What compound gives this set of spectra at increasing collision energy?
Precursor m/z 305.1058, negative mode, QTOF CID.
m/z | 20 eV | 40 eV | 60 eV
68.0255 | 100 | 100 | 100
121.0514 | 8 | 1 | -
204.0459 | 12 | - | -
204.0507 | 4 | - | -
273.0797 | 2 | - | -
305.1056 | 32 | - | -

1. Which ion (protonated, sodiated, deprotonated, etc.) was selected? [M-H]-
2. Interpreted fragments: 68.0255 C2H2N3-
3. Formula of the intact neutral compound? C14H15FN4O3
4. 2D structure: COC(=O)C(NC(=O)C(C)n1cncn1)c1ccccc1F
